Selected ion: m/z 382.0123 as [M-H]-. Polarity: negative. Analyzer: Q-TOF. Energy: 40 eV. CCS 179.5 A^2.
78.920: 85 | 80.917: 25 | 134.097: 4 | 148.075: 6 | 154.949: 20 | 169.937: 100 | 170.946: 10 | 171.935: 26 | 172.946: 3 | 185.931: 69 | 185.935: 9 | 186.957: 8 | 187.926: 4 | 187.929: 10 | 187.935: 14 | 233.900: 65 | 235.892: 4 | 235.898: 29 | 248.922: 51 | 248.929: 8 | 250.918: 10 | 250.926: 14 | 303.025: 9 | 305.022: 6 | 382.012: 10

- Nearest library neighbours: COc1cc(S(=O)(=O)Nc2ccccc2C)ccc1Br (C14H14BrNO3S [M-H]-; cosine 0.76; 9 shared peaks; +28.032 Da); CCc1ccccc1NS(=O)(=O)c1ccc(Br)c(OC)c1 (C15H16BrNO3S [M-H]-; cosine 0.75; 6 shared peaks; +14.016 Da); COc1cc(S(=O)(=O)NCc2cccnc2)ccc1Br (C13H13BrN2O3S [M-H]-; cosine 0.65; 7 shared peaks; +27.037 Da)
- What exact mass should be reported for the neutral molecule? 383.0191
- Empirical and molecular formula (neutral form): C16H18BrNO3S
- Which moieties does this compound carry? methoxy, aniline nitrogen, sulfonamide, benzene ring, aryl bromide
- 2D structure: COc1cc(S(=O)(=O)Nc2c(C)cc(C)cc2C)ccc1Br
